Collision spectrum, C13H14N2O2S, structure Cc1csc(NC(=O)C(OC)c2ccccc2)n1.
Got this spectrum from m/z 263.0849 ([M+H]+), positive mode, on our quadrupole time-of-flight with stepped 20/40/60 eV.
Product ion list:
      m/z      相対強度        帰属
=============================
  73.0108        54
  77.0392        40     C6H5+
  91.0549        45     C7H7+
  98.0064        25   C4H4NS+
 104.0501        84    C7H6N+
 121.0657        29    C8H9O+
 125.0176       124  C5H5N2S+
 176.0537       198
 203.0644       999 C11H11N2S+
 231.0586        43 C12H11N2OS+
Ion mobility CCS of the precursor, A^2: 160.1
